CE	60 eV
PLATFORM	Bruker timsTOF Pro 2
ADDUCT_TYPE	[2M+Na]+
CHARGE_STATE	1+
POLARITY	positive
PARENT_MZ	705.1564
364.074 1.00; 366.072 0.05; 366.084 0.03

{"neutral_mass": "341.0834", "formula": "C17H15N3O3S"}
